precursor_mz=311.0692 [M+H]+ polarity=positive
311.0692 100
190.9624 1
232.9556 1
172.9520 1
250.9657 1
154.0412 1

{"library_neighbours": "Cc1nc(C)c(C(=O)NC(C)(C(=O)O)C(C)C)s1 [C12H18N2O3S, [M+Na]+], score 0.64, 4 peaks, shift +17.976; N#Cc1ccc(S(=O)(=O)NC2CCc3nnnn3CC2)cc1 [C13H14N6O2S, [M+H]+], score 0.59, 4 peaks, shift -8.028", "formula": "C16H11ClN4O", "precursor_ion": "C16H12ClN4O+", "smiles": "O=C(Cn1c2ccccc2n2ncnc12)c1ccc(Cl)cc1", "instrument": "Orbitrap ID-X", "collision_energy": "NCE 20"}
